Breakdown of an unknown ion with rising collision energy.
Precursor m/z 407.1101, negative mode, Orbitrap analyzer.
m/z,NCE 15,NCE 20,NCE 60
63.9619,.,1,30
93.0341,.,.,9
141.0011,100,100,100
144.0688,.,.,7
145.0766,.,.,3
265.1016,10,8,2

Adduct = [M-H]-
Fragments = 141.0011 C6H5O2S-, 63.9619 O2S-
Formula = C19H24N2O4S2
Smiles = C(C)(C)CS(=O)(=O)Nc1ccc2c(c1)CCCN2S(=O)(=O)c1ccccc1
